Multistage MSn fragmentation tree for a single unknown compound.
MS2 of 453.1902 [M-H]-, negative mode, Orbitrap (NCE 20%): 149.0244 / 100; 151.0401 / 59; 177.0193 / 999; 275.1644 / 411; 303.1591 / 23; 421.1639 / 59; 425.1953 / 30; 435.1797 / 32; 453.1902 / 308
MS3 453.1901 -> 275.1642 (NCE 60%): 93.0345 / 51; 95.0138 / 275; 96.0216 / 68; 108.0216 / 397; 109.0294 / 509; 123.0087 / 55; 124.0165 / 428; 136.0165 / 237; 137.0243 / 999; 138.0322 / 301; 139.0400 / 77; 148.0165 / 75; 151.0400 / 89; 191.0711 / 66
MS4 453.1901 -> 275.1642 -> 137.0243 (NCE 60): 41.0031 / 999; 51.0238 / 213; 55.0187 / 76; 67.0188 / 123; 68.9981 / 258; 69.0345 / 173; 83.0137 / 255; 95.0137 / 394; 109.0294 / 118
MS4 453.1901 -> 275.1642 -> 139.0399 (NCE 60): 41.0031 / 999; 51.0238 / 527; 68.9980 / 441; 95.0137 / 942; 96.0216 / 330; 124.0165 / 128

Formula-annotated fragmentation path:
C26H29O7- -(C9H6O4)-> C17H23O3- -(C10H18)-> C7H5O3-
C26H29O7- -(C9H6O4)-> C17H23O3- -(C10H16)-> C7H7O3-
Neutral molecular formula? C26H30O7. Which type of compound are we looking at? Flavonoids / Flavans. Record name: Kushenol I. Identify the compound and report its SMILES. C=C(C)C(CC=C(C)C)Cc1c(O)cc(OC)c2c1OC(c1ccc(O)cc1O)C(O)C2=O.
